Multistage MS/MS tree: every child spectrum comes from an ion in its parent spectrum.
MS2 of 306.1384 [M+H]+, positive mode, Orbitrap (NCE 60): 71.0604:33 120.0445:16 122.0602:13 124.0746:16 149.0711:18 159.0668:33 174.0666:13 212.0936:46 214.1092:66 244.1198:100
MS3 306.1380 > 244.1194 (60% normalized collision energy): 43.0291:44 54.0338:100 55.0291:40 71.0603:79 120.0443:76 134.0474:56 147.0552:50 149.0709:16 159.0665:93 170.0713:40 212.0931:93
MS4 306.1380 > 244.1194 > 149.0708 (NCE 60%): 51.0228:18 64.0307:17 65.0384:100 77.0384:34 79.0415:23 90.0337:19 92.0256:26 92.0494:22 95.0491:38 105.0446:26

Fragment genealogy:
C14H20N5OS+ -(C2H6S)-> C12H14N5O+
Molecular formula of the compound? C14H19N5OS. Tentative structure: CCSC(C)c1nc(N)nc(Nc2ccccc2OC)n1.
